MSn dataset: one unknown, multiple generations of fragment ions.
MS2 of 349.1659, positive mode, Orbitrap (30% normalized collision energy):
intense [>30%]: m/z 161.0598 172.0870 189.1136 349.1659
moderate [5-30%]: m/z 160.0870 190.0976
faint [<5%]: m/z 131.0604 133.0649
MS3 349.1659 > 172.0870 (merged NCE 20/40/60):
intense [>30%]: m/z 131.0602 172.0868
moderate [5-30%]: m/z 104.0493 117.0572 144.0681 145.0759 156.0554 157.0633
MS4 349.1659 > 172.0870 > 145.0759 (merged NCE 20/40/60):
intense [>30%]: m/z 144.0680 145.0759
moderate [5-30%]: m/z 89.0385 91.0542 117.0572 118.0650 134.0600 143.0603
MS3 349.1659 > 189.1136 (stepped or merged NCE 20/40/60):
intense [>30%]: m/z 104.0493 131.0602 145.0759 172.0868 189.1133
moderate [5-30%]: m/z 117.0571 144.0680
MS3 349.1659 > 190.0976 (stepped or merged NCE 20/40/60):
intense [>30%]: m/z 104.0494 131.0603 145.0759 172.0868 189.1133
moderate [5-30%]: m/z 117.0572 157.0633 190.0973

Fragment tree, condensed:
C20H21N4O2+ -(C10H11NO2)-> C10H10N3+ -(CHN)-> C9H9N2+
C20H21N4O2+ -(C10H8O2)-> C10H13N4+
{"adduct": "[M+H]+", "formula": "C20H20N4O2", "smiles": "c1(CNC(=O)CCC(=O)c2ccccc2)cccnc1-c1cnn(C)c1"}
